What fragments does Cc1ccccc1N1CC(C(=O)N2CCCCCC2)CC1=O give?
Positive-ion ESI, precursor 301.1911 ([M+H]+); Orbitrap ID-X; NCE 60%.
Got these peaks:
120.0804=1000  154.1223=141  91.0539=56  182.1176=44  100.1116=30  100.0390=20
